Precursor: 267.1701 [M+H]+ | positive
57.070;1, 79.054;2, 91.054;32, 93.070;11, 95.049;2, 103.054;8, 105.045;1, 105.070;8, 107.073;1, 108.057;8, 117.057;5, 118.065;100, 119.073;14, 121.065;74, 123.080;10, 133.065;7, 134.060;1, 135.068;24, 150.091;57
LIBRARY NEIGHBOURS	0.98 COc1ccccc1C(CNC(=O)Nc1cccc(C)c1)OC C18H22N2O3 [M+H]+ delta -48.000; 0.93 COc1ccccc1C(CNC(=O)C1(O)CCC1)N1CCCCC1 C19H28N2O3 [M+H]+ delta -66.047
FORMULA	C14H22N2O3
RDBE	5
NAME	tert-Butyl (R)-(2-amino-1-(2-methoxyphenyl)ethyl)carbamate
SMILES	COc1ccccc1C(CN)NC(=O)OC(C)(C)C
INSTRUMENT	Orbitrap ID-X
COLLISION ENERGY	60% (normalized)
